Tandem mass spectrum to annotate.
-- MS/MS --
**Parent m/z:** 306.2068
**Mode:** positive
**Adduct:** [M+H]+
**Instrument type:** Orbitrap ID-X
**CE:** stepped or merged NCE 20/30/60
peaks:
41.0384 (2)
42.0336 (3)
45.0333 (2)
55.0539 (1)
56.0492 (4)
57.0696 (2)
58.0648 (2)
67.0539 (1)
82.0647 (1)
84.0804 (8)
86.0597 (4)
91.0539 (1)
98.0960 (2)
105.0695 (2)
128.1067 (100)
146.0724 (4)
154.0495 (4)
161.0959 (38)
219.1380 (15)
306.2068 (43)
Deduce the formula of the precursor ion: C18H28NO3+. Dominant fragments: 219.1380 C14H19O2+, 161.0959 C11H13O+, 128.1067 C7H14NO+. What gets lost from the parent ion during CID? C4H9NO (morpholine) to 219.1380. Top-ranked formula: C18H27NO3. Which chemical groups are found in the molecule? ester, tertiary amine, benzene ring, morpholine. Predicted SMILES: CC(CN1CCOCC1)OC(=O)c1ccc(C(C)(C)C)cc1.
